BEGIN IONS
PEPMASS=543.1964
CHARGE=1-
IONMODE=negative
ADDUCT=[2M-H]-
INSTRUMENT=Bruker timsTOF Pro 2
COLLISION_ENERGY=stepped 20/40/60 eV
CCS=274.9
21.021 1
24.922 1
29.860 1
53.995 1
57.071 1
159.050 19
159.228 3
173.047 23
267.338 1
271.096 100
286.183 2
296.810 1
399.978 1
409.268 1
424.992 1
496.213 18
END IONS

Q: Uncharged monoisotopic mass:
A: 272.1022
Q: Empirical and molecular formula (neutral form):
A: C12H12N6O2
Q: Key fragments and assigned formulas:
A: 271.096 C12H11N6O2-
Q: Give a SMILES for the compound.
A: c1(C(C)(C)C(N)=O)nc(-c2ccc3[nH]nnc3c2)no1
Q: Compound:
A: 2-[3-(1H-1,2,3-benzotriazol-5-yl)-1,2,4-oxadiazol-5-yl]-2-methylpropanamide
